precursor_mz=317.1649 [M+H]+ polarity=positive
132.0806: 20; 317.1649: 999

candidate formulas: C21H20N2O (+0.2 ppm), C13H22ClFN6 (-0.7 ppm), C16H20F4N2 (+4.3 ppm); 16 CHNOPSFCl formulas within 5 ppm
formula: C21H20N2O
rdbe: 13
smiles: O=C(Cc1cccc2ccccc12)NCc1ccc(C2CC2)nc1
instrument: Orbitrap ID-X
collision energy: NCE 20
